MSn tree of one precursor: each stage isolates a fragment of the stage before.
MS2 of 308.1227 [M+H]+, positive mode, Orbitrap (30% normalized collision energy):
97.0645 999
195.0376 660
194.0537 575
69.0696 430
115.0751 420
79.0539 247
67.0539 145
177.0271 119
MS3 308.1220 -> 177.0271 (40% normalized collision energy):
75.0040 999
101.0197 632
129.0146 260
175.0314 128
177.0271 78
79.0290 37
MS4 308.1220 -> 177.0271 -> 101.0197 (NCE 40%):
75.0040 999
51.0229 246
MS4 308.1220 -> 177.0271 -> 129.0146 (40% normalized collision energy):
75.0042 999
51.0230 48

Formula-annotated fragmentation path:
C12H17F3N3O3+ -(C6H13NO2)-> C6H4F3N2O+ -(FHN2)-> C6H3F2O+
1. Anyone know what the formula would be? C12H16F3N3O3
2. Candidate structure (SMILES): C1OCCC1(CCO)NC(=O)c1n[nH]c(C(F)(F)F)c1C
